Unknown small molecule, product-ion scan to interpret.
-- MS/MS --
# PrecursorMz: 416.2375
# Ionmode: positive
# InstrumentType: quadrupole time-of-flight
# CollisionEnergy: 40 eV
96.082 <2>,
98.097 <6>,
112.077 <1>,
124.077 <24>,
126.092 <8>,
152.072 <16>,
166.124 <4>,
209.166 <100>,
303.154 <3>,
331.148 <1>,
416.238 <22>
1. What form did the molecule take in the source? [M+H]+
2. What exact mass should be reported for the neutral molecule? 415.2293
3. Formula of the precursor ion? C23H34N3O2S+
4. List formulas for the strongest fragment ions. 209.166 C12H21N2O+, 152.072 C8H10NO2+, 124.077 C7H10NO+
5. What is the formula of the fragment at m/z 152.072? C8H10NO2+
6. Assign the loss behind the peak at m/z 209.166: C11H13NOS
7. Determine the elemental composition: C23H33N3O2S
8. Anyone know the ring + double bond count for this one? 9
9. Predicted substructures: amide, tertiary amine, thioether, benzene ring, piperidine
10. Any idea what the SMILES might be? CC1CCN(C(=O)CN2CCC(C(=O)N3CCCCC3)CC2)c2ccccc2S1
